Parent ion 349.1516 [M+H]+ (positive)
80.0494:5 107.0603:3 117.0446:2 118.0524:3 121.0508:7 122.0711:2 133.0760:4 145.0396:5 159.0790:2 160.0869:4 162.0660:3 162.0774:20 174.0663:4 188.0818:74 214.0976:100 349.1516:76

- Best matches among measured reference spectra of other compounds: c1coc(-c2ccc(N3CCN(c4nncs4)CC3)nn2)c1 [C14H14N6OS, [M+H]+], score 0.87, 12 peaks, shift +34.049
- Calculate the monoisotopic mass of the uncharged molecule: 348.1447
- What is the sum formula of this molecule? C17H16N8O
- formula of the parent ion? C17H17N8O+
- Groups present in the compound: piperazine; furan
- What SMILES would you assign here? c1coc(-c2ccc(N3CCN(c4ccc5nncn5n4)CC3)nn2)c1
- Which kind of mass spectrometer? Orbitrap ID-X, MSn scans merged into one pseudo-MS2
- CE: merged NCE 20/40/45/60
